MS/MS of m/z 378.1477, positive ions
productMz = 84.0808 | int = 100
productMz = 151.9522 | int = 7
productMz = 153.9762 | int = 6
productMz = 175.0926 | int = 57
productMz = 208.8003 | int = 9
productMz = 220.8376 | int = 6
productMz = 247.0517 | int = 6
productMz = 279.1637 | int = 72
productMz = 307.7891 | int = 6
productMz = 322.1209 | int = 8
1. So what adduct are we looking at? [M+H]+
2. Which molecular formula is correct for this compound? C18H23N3O4S
3. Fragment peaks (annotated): 322.1209 C15H20N3O3S+; 84.0808 C5H10N+
4. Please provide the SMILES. CCS(=O)(=O)N1CCC(C(=O)NCc2cc(-c3ccccc3)no2)CC1
5. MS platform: Bruker timsTOF Pro 2
6. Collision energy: 20/40/60 eV combined
7. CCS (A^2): 190.3
